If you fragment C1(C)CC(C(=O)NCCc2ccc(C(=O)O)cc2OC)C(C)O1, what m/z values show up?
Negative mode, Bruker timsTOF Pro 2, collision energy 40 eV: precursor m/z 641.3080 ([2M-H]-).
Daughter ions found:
     mass Intensity
 276.1615      0.16
 320.1513      1.00
Ion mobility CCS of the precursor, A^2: 247.9
